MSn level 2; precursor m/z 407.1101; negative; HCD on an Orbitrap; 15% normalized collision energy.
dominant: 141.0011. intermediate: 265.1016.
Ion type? [M-H]-
What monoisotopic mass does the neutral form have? 408.1177
What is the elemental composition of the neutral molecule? C19H24N2O4S2
Assign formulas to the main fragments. 265.1016 C13H17N2O2S-, 141.0011 C6H5O2S-
What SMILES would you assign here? CC(C)CS(=O)(=O)Nc1ccc2c(c1)CCCN2S(=O)(=O)c1ccccc1
